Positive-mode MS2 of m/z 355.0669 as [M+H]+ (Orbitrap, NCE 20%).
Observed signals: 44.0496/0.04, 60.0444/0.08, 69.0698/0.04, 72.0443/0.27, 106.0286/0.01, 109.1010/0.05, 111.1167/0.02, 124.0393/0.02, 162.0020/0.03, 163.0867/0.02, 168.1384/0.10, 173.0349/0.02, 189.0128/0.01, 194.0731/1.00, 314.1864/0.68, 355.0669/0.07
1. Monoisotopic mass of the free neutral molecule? 354.0605
2. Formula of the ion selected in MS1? C16H17ClFN2O2S+
3. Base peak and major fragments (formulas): 194.0731 C11H13ClN+, 69.0698 C5H9+, 44.0496 C2H6N+
4. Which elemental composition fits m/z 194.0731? C11H13ClN+
5. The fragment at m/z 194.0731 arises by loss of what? C5H4FNO2S
6. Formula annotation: C16H16ClFN2O2S
7. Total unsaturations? 9
8. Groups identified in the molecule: sulfonamide, benzene ring, pyridine, pyrrolidine, aryl fluoride, aryl chloride
9. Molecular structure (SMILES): O=S(=O)(c1cncc(F)c1)N1CCCC1Cc1ccccc1Cl
